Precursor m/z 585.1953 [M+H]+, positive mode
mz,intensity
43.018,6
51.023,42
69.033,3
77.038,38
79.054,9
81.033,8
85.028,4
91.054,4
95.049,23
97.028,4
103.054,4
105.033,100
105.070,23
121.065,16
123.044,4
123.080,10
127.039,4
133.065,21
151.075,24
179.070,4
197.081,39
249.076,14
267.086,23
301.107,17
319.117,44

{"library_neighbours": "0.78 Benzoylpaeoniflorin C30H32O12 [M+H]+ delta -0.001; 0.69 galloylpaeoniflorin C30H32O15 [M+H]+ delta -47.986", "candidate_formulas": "C30H32O12 (-2.3 ppm), C30H36Cl2F2O5 (-4.7 ppm), C31H29F4N2O3P (+4.8 ppm), C30H26ClFN8O2 (+5.0 ppm); 373 CHNOPSFCl formulas within 5 ppm", "formula": "C30H32O12", "fragments": "319.117 C17H19O6+; 197.081 C10H13O4+; 105.033 C7H5O+; 77.038 C6H5+; 51.023 C4H3+", "np_class": "Terpenoids > Monoterpenoids", "name": "Benzoylalbiflorin", "smiles": "O(CC1OC(OC23CC4C(O)CC2(C)OC(=O)C43COC(=O)c2ccccc2)C(O)C(O)C1O)C(=O)c1ccccc1", "instrument": "Orbitrap ID-X, MSn scans merged into one pseudo-MS2", "collision_energy": "NCE 15/20/40/60 merged"}
